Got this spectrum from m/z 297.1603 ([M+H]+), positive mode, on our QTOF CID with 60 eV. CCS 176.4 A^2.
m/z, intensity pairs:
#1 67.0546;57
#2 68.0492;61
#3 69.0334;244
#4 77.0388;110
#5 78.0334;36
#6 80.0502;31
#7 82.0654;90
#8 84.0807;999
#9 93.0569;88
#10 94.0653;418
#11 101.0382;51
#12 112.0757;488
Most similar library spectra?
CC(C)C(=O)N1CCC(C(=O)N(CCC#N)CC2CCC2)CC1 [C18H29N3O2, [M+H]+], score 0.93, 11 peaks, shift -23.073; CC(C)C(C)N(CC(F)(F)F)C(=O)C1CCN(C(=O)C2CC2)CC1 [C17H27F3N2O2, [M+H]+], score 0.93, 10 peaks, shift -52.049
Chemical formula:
C18H20N2O2
Precursor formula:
C18H21N2O2+
Can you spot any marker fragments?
84.0807 = tetrahydropyridinium (piperidine type); 77.0388 = phenyl
What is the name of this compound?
1-cyclopropanecarbonyl-N-(3-ethynylphenyl)piperidine-4-carboxamide
Candidate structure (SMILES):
C#Cc1cccc(NC(=O)C2CCN(C(=O)C3CC3)CC2)c1
